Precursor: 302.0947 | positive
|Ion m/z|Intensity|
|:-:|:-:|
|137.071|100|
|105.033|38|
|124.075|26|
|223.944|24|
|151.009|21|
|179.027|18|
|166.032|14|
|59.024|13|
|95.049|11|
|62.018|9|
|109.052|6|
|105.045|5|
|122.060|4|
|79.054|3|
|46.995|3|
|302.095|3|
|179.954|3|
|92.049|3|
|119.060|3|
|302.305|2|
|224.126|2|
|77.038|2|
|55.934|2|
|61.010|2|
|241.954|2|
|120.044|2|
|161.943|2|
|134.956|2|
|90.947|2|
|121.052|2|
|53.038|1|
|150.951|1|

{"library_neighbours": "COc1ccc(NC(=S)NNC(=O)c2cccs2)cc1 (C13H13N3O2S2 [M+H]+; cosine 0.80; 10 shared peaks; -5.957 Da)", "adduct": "[M+H]+", "neutral_mass": "301.0885", "formula": "C15H15N3O2S", "diagnostic_ions": "105.033 = benzoyl", "groups": "amide; methoxy; aniline nitrogen; benzene ring", "smiles": "COc1ccccc1NC(=S)NNC(=O)c1ccccc1", "name": "2-benzoyl-N-(2-methoxyphenyl)hydrazinecarbothioamide", "instrument": "Orbitrap ID-X", "collision_energy": "NCE 15/20/60 merged"}
